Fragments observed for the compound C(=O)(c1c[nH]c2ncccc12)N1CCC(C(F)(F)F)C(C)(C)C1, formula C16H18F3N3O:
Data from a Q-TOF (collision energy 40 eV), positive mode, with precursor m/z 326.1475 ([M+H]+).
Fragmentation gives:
BIG PEAKS: 119.061 [C7H7N2+] 145.040 [C8H5N2O+] 147.056 [C8H7N2O+]. MID-SIZE PEAKS: 152.069 [C6H9F3N+] 166.085 [C7H11F3N+] 180.100 [C8H13F3N+] 208.110 326.147 [C16H19F3N3O+]. SMALL PEAKS: 108.044 117.047 125.076 [C8H10F+] 182.115 [C8H15F3N+].
CCS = 176.5
